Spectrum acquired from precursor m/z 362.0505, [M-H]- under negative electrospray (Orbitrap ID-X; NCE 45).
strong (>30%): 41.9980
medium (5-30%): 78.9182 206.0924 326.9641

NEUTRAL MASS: 363.0582
FRAGMENTS: 78.9182 Br-, 41.9980 CNO-
FORMULA: C16H18BrN3O2
GROUPS: lactam; urea; benzene ring; aryl bromide
SMILES: CC(C)CN1CC2=C(C1=O)C(c1ccc(Br)cc1)NC(=O)N2
